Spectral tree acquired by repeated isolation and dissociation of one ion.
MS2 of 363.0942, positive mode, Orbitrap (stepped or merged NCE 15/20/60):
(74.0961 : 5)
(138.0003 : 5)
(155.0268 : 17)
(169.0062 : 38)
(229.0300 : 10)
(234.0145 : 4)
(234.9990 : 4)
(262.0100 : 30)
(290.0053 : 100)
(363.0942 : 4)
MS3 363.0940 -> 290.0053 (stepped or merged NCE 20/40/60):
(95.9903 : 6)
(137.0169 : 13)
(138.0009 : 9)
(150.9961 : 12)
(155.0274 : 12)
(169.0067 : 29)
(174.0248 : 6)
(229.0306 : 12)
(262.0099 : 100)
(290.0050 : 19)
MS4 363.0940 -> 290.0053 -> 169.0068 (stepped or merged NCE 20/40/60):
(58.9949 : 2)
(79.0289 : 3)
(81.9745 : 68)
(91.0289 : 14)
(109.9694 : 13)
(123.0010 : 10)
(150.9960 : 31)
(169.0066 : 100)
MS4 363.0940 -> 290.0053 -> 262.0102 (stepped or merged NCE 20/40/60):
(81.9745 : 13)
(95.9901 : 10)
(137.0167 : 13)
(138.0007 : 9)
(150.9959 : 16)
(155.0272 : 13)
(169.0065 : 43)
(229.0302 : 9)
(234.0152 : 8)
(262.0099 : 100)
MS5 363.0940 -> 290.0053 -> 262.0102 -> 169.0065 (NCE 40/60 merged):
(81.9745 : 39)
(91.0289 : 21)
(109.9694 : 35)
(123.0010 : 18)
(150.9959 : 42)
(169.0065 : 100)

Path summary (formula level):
C16H19N4O2S2+ -(C4H11N)-> C12H8N3O2S2+ -(CO)-> C11H8N3OS2+
{"adduct": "[M+H]+", "formula": "C16H18N4O2S2", "smiles": "CCN(CC)C(=O)Cn1nc(-c2cccs2)c2sc(C)nc2c1=O"}
